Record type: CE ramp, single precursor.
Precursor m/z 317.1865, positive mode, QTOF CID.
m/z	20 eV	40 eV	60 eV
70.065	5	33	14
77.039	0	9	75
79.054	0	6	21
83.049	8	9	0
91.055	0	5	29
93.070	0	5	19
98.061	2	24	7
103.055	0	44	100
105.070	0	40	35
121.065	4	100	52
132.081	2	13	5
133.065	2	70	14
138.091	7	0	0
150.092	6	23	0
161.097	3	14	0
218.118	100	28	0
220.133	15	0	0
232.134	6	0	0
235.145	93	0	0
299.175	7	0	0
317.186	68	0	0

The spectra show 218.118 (C13H16NO2+) as the strongest signal at low energy, with 103.055 (C8H7+) taking its place at high energy.
Which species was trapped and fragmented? [M+H]+. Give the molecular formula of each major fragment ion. 235.145 C13H19N2O2+, 220.133 C13H18NO2+, 218.118 C13H16NO2+, 150.092 C9H12NO+, 133.065 C9H9O+, 132.081 C9H10N+, 121.065 C8H9O+, 105.070 C8H9+. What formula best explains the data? C18H24N2O3. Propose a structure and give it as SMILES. O=C(COc1ccc(CCNC(=O)C2CCC2)cc1)NC1CC1. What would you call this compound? N-(2-{4-[(cyclopropylcarbamoyl)methoxy]phenyl}ethyl)cyclobutanecarboxamide.
